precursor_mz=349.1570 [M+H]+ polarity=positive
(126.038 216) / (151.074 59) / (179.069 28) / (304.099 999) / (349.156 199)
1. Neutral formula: C16H23F3N2OS
2. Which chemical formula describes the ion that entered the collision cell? C16H24F3N2OS+
3. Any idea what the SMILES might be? CN(C)C(CNC(=O)C1CCCC(C(F)(F)F)C1)c1ccsc1
4. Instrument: Bruker timsTOF Pro 2
5. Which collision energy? 20 eV
6. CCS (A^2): 182.1
